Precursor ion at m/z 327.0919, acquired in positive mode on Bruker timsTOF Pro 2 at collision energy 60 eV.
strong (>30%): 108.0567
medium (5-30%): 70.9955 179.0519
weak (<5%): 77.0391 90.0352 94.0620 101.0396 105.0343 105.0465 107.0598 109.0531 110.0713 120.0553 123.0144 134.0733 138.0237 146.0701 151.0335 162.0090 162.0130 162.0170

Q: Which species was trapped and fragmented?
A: [M+H]+
Q: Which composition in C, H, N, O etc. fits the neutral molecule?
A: C16H14N4O2S
Q: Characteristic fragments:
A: 77.0391 = phenyl
Q: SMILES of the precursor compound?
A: COc1cc(C#N)ccc1OCc1csc(-c2cnn(C)c2)n1
